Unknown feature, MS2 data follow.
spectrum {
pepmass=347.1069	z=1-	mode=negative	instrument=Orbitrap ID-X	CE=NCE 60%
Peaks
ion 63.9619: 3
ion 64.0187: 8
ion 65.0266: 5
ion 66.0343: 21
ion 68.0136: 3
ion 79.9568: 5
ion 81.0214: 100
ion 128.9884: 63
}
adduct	[M-H]-
formula	C17H20N2O4S
groups	carboxylic acid; sulfonamide; benzene ring
smiles	OC(=O)c1cc(S(=O)(=O)N(Cc2ccccc2)C(C)C2CC2)c[nH]1
